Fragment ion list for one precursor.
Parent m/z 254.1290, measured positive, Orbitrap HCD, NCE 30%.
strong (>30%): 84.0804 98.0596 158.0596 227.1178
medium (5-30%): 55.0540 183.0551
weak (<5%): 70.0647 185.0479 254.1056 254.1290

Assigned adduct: [M+H]+. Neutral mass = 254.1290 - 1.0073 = 253.1217 Da.
Searched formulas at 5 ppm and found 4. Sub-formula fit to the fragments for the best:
C7H17ClFN7 -0.3 ppm, 83%
C15H15N3O +0.8 ppm, 100%
C7H19N5O3S +3.4 ppm, 100%
C12H16FN3O2 -3.7 ppm, 53%
Result: C15H15N3O (+0.8 ppm, RDBE 10). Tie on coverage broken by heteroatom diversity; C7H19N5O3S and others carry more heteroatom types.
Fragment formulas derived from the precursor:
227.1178 C14H15N2O+, loss of hydrogen cyanide (CHN)
183.0551 C11H7N2O+, loss of pyrrolidine (C4H9N)
158.0596 C10H8NO+, loss of C5H8N2
98.0596 C5H8NO+, loss of C10H8N2
55.0540 C4H7+, loss of C11H9N3O
The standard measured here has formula C15H15N3O and structure C1CCCN1C(=O)c1cc2ccccc2n1CC#N.
